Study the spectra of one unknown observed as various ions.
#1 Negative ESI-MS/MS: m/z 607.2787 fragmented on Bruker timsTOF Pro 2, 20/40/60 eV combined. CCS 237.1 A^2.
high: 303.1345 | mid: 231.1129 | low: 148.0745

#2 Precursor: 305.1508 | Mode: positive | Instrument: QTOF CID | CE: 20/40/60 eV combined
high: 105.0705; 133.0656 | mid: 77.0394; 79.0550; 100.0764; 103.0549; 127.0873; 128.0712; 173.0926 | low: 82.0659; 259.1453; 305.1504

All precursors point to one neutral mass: 304.1430 from 607.2787 as [2M-H]-, 304.1435 from 305.1508 as [M+H]+.
{"formula": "C16H20N2O4", "fragments": "from the [2M-H]- precursor, 303.1345 C16H19N2O4-; 231.1129 C13H15N2O2-", "smiles": "O=C(CN1CCCC1C(=O)O)NC1CCOc2ccccc21"}
